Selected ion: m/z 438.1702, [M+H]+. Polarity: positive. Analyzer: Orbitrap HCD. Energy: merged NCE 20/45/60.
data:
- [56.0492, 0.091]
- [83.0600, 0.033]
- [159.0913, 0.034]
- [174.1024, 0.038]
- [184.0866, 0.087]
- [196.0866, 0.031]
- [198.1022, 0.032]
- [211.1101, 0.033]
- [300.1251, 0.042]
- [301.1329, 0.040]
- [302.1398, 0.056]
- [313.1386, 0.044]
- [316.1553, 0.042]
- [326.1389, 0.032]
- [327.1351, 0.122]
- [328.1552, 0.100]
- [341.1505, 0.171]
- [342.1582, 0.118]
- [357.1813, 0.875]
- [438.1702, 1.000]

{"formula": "C21H23N7O2S", "smiles": "Cc1ccc(Nc2nccc(N(C)c3ccc4c(C)n(C)nc4c3)n2)cc1S(N)(=O)=O", "name": "Pazopanib"}
